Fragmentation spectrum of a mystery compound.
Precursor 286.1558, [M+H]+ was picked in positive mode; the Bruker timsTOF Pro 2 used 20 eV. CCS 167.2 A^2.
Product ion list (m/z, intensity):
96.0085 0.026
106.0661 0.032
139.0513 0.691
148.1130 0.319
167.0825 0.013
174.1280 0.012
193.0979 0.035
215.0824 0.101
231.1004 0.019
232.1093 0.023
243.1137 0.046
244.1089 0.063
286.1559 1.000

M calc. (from [M+H]+): 286.1558 - 1.0073 = 285.1485 Da
Within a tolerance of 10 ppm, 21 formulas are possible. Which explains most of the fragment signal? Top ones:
C13H20FN3O3 -1.2 ppm, 82%
C8H21ClFN7O +1.8 ppm, 96%
C16H19N3O2 +2.8 ppm, 100%
C13H23N3O2S -9.0 ppm, 82%
Assigned: C16H19N3O2; ppm error +2.8; rings + double bonds 9.
Explaining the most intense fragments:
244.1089 C13H14N3O2+, loss of C3H6
243.1137 C14H15N2O2+, loss of C2H5N
215.0824 C12H11N2O2+, loss of C4H9N
148.1130 C10H14N+, loss of C6H6N2O2
139.0513 C6H7N2O2+, loss of C10H13N
All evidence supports C16H19N3O2 with the connectivity c1(C(=O)N2CCN(c3ccccc3)CC2CC)ccon1.
